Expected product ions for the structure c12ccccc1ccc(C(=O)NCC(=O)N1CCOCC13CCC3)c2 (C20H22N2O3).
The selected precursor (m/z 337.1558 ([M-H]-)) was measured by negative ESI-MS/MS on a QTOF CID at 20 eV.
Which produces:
- 166.066 | 36 = C12H8N-
- 184.077 | 58 = C12H10NO-
- 210.056 | 994 = C13H8NO2-
- 228.067 | 359
- 337.156 | 1000 = C20H21N2O3-
CCS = 187.4
